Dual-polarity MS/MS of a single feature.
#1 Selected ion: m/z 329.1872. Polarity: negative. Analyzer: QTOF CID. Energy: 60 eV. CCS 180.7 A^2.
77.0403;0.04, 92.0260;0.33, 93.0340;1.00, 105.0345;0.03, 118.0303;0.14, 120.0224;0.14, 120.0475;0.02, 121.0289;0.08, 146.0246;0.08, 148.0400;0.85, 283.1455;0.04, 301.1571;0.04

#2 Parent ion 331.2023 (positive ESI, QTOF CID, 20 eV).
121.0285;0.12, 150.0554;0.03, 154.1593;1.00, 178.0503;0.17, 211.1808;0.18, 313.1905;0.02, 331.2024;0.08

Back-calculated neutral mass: 330.1945 from 329.1872 as [M-H]-, 330.1950 from 331.2023 as [M+H]+.
Question: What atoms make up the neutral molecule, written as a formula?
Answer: C19H26N2O3
Question: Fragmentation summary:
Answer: from the [M+H]+ precursor, 211.1808 C12H23N2O+, 178.0503 C9H8NO3+, 154.1593 C10H20N+, 121.0285 C7H5O2+
Question: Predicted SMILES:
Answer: O=C(NCC(=O)N1CCCC(C2CCC2)CC1)c1ccc(O)cc1
